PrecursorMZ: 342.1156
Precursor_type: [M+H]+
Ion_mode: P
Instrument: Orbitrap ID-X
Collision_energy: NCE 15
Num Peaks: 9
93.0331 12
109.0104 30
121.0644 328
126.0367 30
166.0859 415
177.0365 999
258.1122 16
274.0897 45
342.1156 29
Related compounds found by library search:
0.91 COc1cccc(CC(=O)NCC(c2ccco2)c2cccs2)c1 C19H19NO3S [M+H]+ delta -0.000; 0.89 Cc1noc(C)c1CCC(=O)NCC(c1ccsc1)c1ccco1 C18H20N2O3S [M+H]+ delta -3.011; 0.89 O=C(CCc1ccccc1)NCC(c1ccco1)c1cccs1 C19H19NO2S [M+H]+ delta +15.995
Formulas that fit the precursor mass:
C19H19NO3S (-0.7 ppm), C14H22F3NOS2 (-3.4 ppm), C19H17ClFN3 (-3.5 ppm); 34 CHNOPSFCl formulas within 5 ppm
Give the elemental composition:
C19H19NO3S
Main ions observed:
177.0365 C10H9OS+; 166.0859 C9H12NO2+; 121.0644 C8H9O+
Molecular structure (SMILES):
CC(Oc1ccccc1)C(=O)NCC(c1ccsc1)c1ccco1
